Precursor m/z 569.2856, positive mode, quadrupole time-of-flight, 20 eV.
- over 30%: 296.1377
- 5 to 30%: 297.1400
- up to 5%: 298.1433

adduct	[2M+Na]+
formula	C15H19N3O2
fragments	296.1377 C15H19N3NaO2+
